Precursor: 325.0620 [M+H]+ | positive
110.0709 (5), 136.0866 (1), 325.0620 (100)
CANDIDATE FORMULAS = C14H14Cl2N4O (+0.8 ppm), C13H14ClN4O2P (+1.3 ppm), C10H19Cl2FO6 (+1.4 ppm), C9H19ClFO7P (+1.9 ppm), C8H18ClFN2O6S (-3.4 ppm); 51 CHNOPSFCl formulas within 5 ppm
FORMULA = C14H14Cl2N4O
SMILES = CC(C(=O)Nc1cc(Cl)ccc1Cl)N1CCn2ccnc21
INSTRUMENT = Orbitrap ID-X
COLLISION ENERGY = NCE 20
